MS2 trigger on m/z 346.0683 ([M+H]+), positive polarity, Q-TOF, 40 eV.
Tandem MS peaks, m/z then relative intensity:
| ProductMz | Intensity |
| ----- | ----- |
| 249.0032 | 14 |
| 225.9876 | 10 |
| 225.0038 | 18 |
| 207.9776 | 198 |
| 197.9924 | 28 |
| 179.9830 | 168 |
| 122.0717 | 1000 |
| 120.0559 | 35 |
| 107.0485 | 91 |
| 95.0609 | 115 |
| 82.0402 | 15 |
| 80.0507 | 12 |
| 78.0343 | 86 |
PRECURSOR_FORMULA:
C13H12ClF3N5O+
Product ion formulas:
207.9776 C7H2ClF3NO+; 179.9830 C6H2ClF3N+; 122.0717 C6H8N3+
What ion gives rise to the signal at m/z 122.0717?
C6H8N3+
Precursor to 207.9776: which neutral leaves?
C6H10N4
MolecularFormula:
C13H11ClF3N5O
Putative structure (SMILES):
O=C(NC1(c2nnc[nH]2)CCC1)c1ncc(C(F)(F)F)cc1Cl
